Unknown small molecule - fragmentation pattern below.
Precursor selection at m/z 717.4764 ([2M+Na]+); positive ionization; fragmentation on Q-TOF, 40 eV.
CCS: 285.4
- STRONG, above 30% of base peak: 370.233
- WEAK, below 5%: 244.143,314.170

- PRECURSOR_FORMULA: C34H58N14NaO2+
- Molecular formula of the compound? C17H29N7O
- State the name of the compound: 1-tert-butyl-N-[(1-butyl-1H-1,2,3,4-tetrazol-5-yl)methyl]-5-(propan-2-yl)-1H-pyrazole-3-carboxamide
- Translate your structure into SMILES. n1nc(CNC(=O)c2cc(C(C)C)n(C(C)(C)C)n2)n(CCCC)n1
